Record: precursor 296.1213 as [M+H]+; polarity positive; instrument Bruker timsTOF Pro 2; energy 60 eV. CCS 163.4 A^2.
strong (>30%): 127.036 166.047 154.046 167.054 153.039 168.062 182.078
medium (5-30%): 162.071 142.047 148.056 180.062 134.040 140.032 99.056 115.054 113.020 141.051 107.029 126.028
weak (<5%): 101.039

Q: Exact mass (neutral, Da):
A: 295.1132
Q: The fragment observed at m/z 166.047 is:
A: C9H6F2N+
Q: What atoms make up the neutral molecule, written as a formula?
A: C14H15F2N3O2
Q: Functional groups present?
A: amide; aniline nitrogen; urea; benzene ring; aryl fluoride
Q: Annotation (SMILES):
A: c12cc(F)c(F)cc1CCCN2CC(=O)N1CCNC1=O
